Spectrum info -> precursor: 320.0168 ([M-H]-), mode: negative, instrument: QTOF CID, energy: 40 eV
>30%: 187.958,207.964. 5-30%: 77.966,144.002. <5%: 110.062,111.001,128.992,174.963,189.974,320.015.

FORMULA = C12H13ClFNO4S
SMILES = O=S(=O)(NC1CCC(C(=O)O)C1)c1cccc(Cl)c1F
